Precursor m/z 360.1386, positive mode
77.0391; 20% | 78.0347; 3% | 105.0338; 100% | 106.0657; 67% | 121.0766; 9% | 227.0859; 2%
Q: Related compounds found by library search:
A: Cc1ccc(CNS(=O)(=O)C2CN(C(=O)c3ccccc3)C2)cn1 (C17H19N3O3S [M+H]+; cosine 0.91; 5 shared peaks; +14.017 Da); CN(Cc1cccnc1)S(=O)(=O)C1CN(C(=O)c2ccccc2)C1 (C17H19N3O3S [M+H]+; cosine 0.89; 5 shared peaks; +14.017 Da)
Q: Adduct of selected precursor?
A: [M+H]+
Q: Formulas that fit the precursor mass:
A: C18H21N3O3S (+2.7 ppm), C18H24ClF2NS (+7.6 ppm), C13H26ClNO8 (-9.4 ppm); 79 CHNOPSFCl formulas within 10 ppm
Q: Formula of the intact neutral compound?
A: C18H21N3O3S
Q: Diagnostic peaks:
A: 105.0338 = benzoyl; 77.0391 = phenyl
Q: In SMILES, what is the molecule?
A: c1cccc(C(=O)N2CC(S(=O)(=O)N(C)C(C)c3cccnc3)C2)c1
Q: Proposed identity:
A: 1-benzoyl-N-methyl-N-[1-(pyridin-3-yl)ethyl]azetidine-3-sulfonamide
Q: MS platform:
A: Bruker timsTOF Pro 2
Q: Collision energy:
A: 40 eV
Q: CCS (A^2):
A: 176.6
